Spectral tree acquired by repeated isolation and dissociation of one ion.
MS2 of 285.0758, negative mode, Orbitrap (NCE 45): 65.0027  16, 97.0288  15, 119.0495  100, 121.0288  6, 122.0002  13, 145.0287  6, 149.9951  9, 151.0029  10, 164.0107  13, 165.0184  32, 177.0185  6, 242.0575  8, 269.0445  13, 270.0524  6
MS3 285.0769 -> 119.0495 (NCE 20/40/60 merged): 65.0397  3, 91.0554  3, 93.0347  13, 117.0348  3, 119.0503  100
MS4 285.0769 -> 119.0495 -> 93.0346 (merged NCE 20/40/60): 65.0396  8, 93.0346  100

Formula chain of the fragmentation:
C16H13O5- -(C8H6O4)-> C8H7O- -(C2H2)-> C6H5O-
Adduct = [M-H]-
Formula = C16H14O5
Np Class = Shikimates and Phenylpropanoids > Flavonoids
Name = Helichrysetin
Smiles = c1cc(O)ccc1C=CC(=O)c1c(O)cc(O)cc1OC
Reported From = Alpinia roxburghii, Alpinia blepharocalyx, Alpinia katsumadae, Alpinia hainanensis
